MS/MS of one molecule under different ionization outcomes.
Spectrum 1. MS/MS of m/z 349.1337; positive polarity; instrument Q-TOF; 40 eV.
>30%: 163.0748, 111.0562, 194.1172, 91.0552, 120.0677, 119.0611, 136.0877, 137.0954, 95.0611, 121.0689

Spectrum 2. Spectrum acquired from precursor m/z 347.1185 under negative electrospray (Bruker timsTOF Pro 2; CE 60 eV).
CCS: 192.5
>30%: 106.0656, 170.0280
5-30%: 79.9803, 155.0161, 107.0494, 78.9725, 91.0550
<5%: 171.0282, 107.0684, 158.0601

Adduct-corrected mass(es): 348.1264 from 349.1337 as [M+H]+, 348.1258 from 347.1185 as [M-H]-.
Formula	C16H20N4O3S
Fragments	from the [M-H]- precursor, 170.0280 C7H8NO2S-, 155.0161 C7H7O2S-, 106.0656 C7H8N-, 79.9803 H2NO2S-, 78.9725 HNO2S-
Smiles	Cc1cccc(S(=O)(=O)NC2CC(=O)N(C)C2c2ccnn2C)c1
